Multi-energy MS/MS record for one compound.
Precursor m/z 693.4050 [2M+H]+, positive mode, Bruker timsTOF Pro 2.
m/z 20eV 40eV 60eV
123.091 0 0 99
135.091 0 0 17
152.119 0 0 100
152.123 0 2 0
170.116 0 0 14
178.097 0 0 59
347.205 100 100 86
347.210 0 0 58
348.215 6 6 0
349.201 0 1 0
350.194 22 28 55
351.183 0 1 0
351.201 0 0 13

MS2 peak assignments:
347.205 C16H26F3N4O+; 178.097 C9H12N3O+; 135.091 C8H11N2+; 123.091 C7H11N2+
Give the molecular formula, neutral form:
C16H25F3N4O
Enter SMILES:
Cn1cc(C2CCN(C(=O)NC(CC(C)(C)C)C(F)(F)F)C2)cn1
